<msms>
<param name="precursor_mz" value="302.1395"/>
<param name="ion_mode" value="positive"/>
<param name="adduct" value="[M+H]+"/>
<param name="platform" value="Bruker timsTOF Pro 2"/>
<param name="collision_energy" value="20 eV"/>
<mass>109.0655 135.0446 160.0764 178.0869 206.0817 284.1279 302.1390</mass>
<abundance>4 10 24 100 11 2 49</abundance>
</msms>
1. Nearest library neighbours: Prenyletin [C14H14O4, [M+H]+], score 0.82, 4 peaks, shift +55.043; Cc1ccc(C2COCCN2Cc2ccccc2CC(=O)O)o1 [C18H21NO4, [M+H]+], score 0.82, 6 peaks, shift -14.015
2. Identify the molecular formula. C17H19NO4
3. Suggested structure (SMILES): Cc1ccc(C2COCCN2Cc2ccccc2C(=O)O)o1
4. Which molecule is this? 2-{[3-(5-methylfuran-2-yl)morpholin-4-yl]methyl}benzoic acid
